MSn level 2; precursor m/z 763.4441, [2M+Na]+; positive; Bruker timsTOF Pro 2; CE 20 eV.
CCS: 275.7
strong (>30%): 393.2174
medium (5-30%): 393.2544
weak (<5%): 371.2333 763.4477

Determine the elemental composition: C22H30N2O3.
